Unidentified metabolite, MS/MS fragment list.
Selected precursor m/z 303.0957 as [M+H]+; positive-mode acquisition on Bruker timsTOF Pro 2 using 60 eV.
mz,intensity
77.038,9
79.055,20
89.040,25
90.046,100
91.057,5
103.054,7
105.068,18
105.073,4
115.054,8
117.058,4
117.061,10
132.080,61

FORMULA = C13H13F3N2O3
NAME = 3,3,3-trifluoro-N-{[4-(2-oxo-1,3-oxazolidin-3-yl)phenyl]methyl}propanamide
SMILES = O=C(CC(F)(F)F)NCc1ccc(N2CCOC2=O)cc1
